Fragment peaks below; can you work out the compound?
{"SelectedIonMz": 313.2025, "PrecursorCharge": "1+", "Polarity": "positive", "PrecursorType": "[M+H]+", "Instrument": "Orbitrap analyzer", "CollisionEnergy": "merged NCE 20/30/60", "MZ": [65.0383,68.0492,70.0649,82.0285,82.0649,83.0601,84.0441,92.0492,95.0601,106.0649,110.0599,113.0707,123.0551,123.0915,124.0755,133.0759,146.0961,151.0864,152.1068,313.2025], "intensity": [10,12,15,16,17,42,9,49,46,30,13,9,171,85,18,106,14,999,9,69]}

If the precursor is [M+H]+, then M = 313.2025 - 1.0073 = 312.1952 Da.
Of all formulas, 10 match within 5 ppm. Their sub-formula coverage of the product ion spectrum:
C18H24N4O +0.7 ppm, 100%
C15H25FN4O2 -3.0 ppm, 100%
C16H29N2O2P -4.6 ppm, 100%
Tied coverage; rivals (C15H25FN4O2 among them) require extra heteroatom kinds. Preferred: C18H24N4O, +0.7 ppm, RDBE 9.
Main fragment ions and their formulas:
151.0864 C8H11N2O+, loss of C10H14N2
133.0759 C8H9N2+, loss of C10H16N2O
123.0915 C7H11N2+, loss of C11H14N2O
95.0601 C5H7N2+, loss of C13H18N2O
92.0492 C6H6N+, loss of C12H19N3O
83.0601 C4H7N2+, loss of C14H18N2O
Fragmentation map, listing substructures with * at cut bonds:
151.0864 *C(=O)c1cn(C)nc1C(C)C
123.0915 *c1cn(C)nc1C(C)C
83.0601 *C1CN(*)CC1N
Conclusion: (3S,4R)-1-[1-methyl-3-(propan-2-yl)-1H-pyrazole-4-carbonyl]-4-phenylpyrrolidin-3-amine, C18H24N4O, CC(C)c1nn(C)cc1C(=O)N1CC(N)C(c2ccccc2)C1.
